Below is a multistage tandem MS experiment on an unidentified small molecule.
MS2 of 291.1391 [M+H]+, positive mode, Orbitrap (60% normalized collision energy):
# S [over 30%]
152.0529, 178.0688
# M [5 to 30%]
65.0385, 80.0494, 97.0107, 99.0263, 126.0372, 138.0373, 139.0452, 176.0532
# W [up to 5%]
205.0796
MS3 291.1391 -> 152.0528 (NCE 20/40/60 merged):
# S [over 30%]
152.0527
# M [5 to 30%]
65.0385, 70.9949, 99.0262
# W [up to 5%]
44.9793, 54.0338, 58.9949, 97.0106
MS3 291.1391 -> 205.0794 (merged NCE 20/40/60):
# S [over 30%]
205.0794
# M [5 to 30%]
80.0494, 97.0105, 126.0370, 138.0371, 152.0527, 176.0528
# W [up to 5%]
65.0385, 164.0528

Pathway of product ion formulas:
C13H19N6S+ -(C5H9N5)-> C8H10NS+
C13H19N6S+ -(C2H6N4)-> C11H13N2S+
{"formula": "C13H18N6S", "smiles": "Cn1nnnc1N1CCCC(c2nc3c(s2)CCC3)C1"}
